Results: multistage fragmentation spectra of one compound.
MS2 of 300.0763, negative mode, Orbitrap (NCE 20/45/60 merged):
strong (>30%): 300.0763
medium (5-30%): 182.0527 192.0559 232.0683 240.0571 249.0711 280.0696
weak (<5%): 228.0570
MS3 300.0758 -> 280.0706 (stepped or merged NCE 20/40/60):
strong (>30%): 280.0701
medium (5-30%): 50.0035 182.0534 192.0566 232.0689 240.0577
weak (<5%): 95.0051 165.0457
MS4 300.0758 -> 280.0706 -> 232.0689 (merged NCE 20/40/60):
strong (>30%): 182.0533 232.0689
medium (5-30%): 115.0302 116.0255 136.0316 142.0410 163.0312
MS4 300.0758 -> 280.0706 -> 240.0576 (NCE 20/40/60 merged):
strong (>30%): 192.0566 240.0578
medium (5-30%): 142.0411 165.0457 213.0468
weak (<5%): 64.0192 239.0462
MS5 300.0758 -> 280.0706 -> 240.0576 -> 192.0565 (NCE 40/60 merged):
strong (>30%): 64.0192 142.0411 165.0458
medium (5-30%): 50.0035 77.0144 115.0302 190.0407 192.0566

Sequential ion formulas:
C13H10F4N3O- -(FH)-> C13H9F3N3O- -(CHFO)-> C12H8F2N3-
C13H10F4N3O- -(FH)-> C13H9F3N3O- -(F2H2)-> C13H7FN3O- -(CHFO)-> C12H6N3-
How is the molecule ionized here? [M-H]-. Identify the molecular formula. C13H11F4N3O. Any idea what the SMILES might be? Cc1nc(Nc2ccc(OC(F)F)cc2)cc(C(F)F)n1. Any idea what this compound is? N-[4-(difluoromethoxy)phenyl]-6-(difluoromethyl)-2-methylpyrimidin-4-amine.
